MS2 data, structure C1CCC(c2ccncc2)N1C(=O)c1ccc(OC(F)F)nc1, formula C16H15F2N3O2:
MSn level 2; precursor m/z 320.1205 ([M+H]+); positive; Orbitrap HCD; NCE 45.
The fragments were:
80.0492 ... 819 C5H6N+; 122.0235 ... 488 C6H4NO2+; 130.0651 ... 224 C9H8N+; 132.0807 ... 497 C9H10N+; 147.0916 ... 105 C9H11N2+; 172.0206 ... 1000 C7H4F2NO2+; 175.0868 ... 444 C10H11N2O+
